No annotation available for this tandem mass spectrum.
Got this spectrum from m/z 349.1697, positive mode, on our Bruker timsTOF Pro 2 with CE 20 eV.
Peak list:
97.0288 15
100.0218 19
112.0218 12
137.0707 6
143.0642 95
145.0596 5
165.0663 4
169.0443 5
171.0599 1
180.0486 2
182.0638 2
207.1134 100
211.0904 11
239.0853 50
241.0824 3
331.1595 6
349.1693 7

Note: [M+H]+ assumed; M = 349.1697 - 1.0073 = 348.1624 Da.
Filtering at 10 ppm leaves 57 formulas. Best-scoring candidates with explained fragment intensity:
C17H24N4O2S +1.2 ppm, 94%
C14H25FN4O3S -2.1 ppm, 94%
C15H26FN2O4P +2.9 ppm, 56%
C15H29N2O3PS -3.5 ppm, 92%
Parsimony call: C17H24N4O2S (+1.2 ppm, RDBE 8) beats C14H25FN4O3S, which covers the fragments equally but needs more heteroatom kinds.
Diagnostic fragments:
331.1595 C17H23N4OS+, loss of water (H2O)
239.0853 C11H15N2O2S+, loss of C6H10N2
211.0904 C10H15N2OS+, loss of C7H10N2O
207.1134 C11H15N2O2+, loss of C6H10N2S
143.0642 C6H11N2S+, loss of C11H14N2O2
137.0707 C7H9N2O+, loss of C10H16N2OS
112.0218 C5H6NS+, loss of C12H19N3O2
100.0218 C4H6NS+, loss of C13H19N3O2
97.0288 C5H5O2+, loss of C12H20N4S
Bond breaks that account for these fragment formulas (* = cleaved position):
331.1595 *CCC(C(=O)N(C)Cc1nc(C)cs1)C(*)c1cnn(C(C)C)c1
239.0853 *C1OCCC1C(=O)N(C)Cc1nc(C)cs1
211.0904 *CCC(*)C(=O)N(C)Cc1nc(C)cs1
207.1134 *C(=O)C1CCOC1c1cnn(C(C)C)c1
The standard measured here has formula C17H24N4O2S and structure C(C)(C)n1cc(C2OCCC2C(=O)N(C)Cc2nc(C)cs2)cn1.
